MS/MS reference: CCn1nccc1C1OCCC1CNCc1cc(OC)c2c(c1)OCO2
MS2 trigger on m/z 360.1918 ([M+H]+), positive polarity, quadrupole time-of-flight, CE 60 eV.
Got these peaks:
# m/z, Abundance, label
165.0553, 1.00, C9H9O3+
150.0307, 0.04, 
135.0450, 0.05, C8H7O2+
123.0561, 0.03, C6H7N2O+
122.0371, 0.09, 
120.0211, 0.23, 
107.0495, 0.03, C7H7O+
95.0244, 0.07, C4H3N2O+
94.0423, 0.06, 
92.0262, 0.10, 
79.0546, 0.13, C6H7+
77.0388, 0.39, C6H5+
Collision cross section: 186.3
